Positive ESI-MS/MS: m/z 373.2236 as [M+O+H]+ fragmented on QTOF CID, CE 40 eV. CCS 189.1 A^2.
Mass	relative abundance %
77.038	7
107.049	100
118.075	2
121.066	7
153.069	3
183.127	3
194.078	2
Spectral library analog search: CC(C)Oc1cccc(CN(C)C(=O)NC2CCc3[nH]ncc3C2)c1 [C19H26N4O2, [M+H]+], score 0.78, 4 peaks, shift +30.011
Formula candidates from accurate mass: C20H28N4O2 (+0.5 ppm), C15H31F3N4S (-2.1 ppm), C10H29FN10OS (-4.6 ppm), C13H33FN6S2 (+6.2 ppm); 33 CHNOPSFCl formulas within 10 ppm
What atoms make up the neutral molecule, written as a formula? C20H28N4O2
Signature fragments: 77.038 = phenyl
Annotation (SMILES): COC1CN(Cc2ccccc2OC2CCCC2)CC1c1cn(C)nn1
